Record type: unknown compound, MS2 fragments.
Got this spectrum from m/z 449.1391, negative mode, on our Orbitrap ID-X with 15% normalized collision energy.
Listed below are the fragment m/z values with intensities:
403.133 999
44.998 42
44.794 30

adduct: [M+HCOO]-
neutral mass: 404.1406
neutral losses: CH2O2 (formic acid from the adduct) to 403.133
formula: C20H24N2O5S
rdbe: 10
groups: amide, methoxy, aniline nitrogen, sulfonamide, benzene ring
smiles: COc1ccc(CC(=O)Nc2cc(N3CCCS3(=O)=O)ccc2C)cc1OC
